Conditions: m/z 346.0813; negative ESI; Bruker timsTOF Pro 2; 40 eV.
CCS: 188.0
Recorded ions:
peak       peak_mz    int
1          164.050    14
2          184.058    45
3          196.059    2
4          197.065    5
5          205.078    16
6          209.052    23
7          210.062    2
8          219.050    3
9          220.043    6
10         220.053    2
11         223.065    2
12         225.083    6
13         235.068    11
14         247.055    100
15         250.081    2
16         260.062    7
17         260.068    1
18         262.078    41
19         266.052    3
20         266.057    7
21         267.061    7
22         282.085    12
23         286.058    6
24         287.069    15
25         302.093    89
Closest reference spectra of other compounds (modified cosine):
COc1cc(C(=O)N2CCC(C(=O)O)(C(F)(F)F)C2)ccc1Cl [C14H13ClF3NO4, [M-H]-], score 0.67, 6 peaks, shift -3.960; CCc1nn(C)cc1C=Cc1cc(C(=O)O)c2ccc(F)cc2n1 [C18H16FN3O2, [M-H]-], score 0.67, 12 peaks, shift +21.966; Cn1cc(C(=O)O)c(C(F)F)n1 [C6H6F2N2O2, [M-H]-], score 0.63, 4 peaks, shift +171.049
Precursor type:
[M-H]-
Which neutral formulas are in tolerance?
C8H14F4N7O2P (+0.9 ppm), C17H12F3N3O2 (+1.2 ppm), C20H14FN3S (-1.9 ppm); 91 CHNOPSFCl formulas within 10 ppm
Neutral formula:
C17H12F3N3O2
Can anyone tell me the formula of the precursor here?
C17H11F3N3O2-
Which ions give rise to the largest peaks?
302.093 C16H11F3N3-; 282.085 C16H10F2N3-; 262.078 C16H9FN3-; 260.062 C16H7FN3-; 235.068 C15H8FN2-
Can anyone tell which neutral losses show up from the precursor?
CO2 (carbon dioxide) to 302.093
Can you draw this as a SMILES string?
C(=Cc1cn(C)nc1C(F)F)c1cc(C(=O)O)c2ccc(F)cc2n1
